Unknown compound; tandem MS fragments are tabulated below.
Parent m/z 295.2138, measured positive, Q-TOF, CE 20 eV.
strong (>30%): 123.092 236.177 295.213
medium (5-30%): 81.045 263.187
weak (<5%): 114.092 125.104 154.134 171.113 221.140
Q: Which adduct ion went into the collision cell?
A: [M+H]+
Q: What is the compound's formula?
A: C15H26N4O2
Q: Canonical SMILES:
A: CNC(=O)C1(COC)CCCN1Cc1ccn(C(C)C)n1
Q: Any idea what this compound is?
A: 2-(methoxymethyl)-N-methyl-1-{[1-(propan-2-yl)-1H-pyrazol-3-yl]methyl}pyrrolidine-2-carboxamide
